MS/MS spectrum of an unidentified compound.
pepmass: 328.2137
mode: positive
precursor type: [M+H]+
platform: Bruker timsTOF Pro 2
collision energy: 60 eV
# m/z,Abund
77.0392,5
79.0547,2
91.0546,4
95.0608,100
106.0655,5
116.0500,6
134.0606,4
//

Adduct [M+H]+ -> M = 328.2137 - 1.0073 = 327.2064 Da
Within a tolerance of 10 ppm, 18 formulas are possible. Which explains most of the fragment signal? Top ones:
C18H25N5O +1.6 ppm, 100%
C15H26FN5O2 -1.9 ppm, 95%
C16H30N3O2P -3.5 ppm, 95%
C15H29N5OS -8.7 ppm, 95%
The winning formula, C18H25N5O, shows a +1.6 ppm deviation and RDBE 9.
Peak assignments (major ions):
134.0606 C8H8NO+, loss of C10H18N4
116.0500 C8H6N+, loss of C10H20N4O
106.0655 C7H8N+, loss of C11H18N4O
95.0608 C5H7N2+, loss of C13H19N3O
91.0546 C7H7+, loss of C11H19N5O
77.0392 C6H5+, loss of C12H21N5O; phenyl
Cleavage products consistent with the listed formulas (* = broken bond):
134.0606 *C(=O)c1ccccc1NC
106.0655 *c1ccccc1NC
95.0608 *Cc1cnn(C)c1
77.0392 *c1ccccc1*
Candidate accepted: CNc1ccccc1C(=O)N1CCCN(Cc2cnn(C)c2)CC1, C18H25N5O.
